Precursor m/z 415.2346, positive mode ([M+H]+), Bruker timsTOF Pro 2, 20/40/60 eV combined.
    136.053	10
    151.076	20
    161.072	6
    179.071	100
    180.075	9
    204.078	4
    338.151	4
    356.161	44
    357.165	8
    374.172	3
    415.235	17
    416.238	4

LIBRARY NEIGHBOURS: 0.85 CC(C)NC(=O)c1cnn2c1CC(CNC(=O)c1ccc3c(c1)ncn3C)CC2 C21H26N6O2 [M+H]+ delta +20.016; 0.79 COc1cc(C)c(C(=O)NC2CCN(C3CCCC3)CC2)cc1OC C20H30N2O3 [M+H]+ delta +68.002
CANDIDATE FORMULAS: C17H33F3N4O2S (-0.7 ppm), C22H30N4O4 (+1.5 ppm), C22H38O3S2 (+2.6 ppm), C13H35N8O3PS (-4.2 ppm), C18H40ClN2O2PS (+8.8 ppm); 82 CHNOPSFCl formulas within 10 ppm
FORMULA: C22H30N4O4
SMILES: COc1cc(C)c(C(=O)NCC2CCn3ncc(C(=O)NC(C)C)c3C2)cc1OC
